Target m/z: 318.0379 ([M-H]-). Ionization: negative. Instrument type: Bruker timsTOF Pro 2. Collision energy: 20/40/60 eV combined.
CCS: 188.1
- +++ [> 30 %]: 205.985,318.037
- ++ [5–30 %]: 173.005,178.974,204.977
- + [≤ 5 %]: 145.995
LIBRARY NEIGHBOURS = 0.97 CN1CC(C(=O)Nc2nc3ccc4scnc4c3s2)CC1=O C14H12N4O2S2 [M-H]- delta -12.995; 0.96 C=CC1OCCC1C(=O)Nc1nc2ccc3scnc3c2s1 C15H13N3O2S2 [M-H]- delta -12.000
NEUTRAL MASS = 319.0449
CANDIDATE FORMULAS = C14H13N3O2S2 (+0.8 ppm), C9H14ClN7S2 (+3.5 ppm), C13H10ClN5O3 (-6.4 ppm); 76 CHNOPSFCl formulas within 10 ppm
FORMULA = C14H13N3O2S2
SMILES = O=C(CC1CCCO1)Nc1nc2ccc3scnc3c2s1
